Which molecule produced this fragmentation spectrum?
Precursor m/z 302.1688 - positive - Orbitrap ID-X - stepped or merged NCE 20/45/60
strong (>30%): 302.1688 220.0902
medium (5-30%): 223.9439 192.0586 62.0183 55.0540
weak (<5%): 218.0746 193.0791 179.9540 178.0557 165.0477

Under [M+H]+, neutral M equals 302.1688 - 1.0073 = 301.1615 Da.
Entry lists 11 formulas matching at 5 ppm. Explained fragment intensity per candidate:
C17H23N3S +0.8 ppm, 92%
C9H19N9O3 +1.5 ppm, 87%
C16H25ClFNO +2.2 ppm, 87%
C7H21F2N9S +2.2 ppm, 92%
C15H25FNO2P +2.8 ppm, 86%
Result: C17H23N3S (+0.8 ppm, RDBE 8). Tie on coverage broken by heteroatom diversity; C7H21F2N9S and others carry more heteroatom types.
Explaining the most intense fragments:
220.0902 C11H14N3S+, loss of C6H10
192.0586 C9H10N3S+, loss of C8H14
55.0540 C4H7+, loss of C13H17N3S
Structural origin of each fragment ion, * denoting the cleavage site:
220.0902 *N(C)c1ncnc2sc3c(c12)CCCC3
What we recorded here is GNF-Pf-4654, with formula C17H23N3S and SMILES C1CCCc2sc3ncnc(N(C)C4CCCCC4)c3c21.
